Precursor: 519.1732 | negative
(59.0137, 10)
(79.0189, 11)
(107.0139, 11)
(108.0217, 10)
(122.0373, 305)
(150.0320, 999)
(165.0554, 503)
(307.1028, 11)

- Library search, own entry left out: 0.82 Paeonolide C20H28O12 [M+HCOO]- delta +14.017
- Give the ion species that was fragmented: [M+HCOO]-
- Which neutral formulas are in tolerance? C26H26F4N2S (-0.6 ppm), C21H30O12 (+2.7 ppm), C25H25F3N2O4 (-3.5 ppm); 147 CHNOPSFCl formulas within 5 ppm
- What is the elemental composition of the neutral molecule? C21H30O12
- Which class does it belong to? Carbohydrates and carbohydrate conjugates
- What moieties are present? ketone; alcohol; methoxy; glycoside; benzene ring
- SMILES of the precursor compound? COc1cc(C(C)=O)ccc1OC1OC(COC2OC(C)C(O)C(O)C2O)C(O)C(O)C1O
- MS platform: Orbitrap ID-X, MSn scans merged into one pseudo-MS2
- CE: stepped or merged NCE 15/20/40/60
